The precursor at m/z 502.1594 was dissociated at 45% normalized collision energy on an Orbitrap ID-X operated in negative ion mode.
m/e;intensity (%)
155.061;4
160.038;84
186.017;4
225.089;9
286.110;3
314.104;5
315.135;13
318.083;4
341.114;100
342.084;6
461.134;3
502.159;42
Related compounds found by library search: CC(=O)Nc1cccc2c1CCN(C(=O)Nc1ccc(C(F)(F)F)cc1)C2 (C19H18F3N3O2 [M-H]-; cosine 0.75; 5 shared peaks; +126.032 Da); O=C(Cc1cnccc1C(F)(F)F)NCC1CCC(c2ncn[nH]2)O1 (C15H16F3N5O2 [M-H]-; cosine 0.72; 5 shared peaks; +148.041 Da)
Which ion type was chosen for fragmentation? [M-H]-
Which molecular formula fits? C26H20F3N7O
Compound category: Benzenoids > Benzene and substituted derivatives > Anilides
functional_groups: amide; aniline nitrogen; benzene ring; pyridine; pyrazole; pyrimidine; trifluoromethyl
Which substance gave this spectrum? NVP-BHG712
Resolved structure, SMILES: Cc1ccc(C(=O)Nc2cccc(C(F)(F)F)c2)cc1Nc1nc(-c2cccnc2)nc2c1cnn2C
